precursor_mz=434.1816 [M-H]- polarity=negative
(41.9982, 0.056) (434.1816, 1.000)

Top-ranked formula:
C21H24F3N5O2
SMILES:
Cn1c(CNC(=O)C2CCC2)nc2c1CN(C(=O)Nc1ccc(C(F)(F)F)cc1)CC2
MS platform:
Orbitrap ID-X
CE:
NCE 20%
